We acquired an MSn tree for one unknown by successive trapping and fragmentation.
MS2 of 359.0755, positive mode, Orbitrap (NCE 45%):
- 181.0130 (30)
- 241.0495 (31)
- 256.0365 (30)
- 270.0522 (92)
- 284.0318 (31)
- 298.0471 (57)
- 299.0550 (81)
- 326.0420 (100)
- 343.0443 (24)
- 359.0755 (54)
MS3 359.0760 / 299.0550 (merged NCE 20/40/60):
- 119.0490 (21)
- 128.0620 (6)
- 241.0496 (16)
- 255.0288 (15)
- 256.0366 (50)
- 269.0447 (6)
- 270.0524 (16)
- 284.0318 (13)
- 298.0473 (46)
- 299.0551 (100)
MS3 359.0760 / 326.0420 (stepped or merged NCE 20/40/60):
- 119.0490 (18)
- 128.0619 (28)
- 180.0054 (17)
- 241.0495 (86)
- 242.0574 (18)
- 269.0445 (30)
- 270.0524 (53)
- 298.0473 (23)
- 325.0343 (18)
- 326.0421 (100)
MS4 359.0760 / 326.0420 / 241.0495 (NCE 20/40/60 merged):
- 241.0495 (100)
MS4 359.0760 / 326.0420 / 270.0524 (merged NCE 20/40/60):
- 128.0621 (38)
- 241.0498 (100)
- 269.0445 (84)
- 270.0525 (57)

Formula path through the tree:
C18H15O8+, minus C2H4O2 gives C16H11O6+
C18H15O8+, minus CH5O gives C17H10O7+, minus C2O2 gives C15H10O5+
1. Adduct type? [M+H]+
2. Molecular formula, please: C18H14O8
3. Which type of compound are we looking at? Phenylpropanoids and polyketides / Isoflavonoids
4. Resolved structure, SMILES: COc1cc(-c2coc3cc4c(c(O)c3c2=O)OCO4)cc(O)c1OC
5. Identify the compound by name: Dichotomitin
